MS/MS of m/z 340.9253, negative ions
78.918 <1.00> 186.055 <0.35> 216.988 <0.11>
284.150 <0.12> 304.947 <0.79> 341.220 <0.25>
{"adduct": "[M+Cl]-", "formula": "C13H8BrClN2", "smiles": "Clc1ccc2nc(-c3cccc(Br)c3)[nH]c2c1", "instrument": "Orbitrap ID-X", "collision_energy": "NCE 20/45/60 merged"}
